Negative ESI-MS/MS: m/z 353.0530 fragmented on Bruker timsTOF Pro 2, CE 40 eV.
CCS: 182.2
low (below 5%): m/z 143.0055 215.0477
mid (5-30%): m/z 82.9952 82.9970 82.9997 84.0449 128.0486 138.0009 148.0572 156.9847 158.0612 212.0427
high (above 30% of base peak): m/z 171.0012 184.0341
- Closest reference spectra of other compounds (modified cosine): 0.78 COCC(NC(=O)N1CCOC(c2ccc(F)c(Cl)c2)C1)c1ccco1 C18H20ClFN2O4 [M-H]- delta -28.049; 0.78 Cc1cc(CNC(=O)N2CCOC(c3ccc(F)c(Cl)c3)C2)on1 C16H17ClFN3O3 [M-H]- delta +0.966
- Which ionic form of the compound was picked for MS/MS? [M-H]-
- What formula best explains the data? C16H16ClFN2O2S
- Assign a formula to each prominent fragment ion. 184.0341 C9H8ClFN-; 158.0612 C10H8NO-; 148.0572 C9H7FN-; 138.0009 C6H4NOS-; 84.0449 C4H6NO-; 82.9952 C4H3S-
- SMILES: O=C(NCc1cccs1)N1CCOC(c2ccc(F)c(Cl)c2)C1
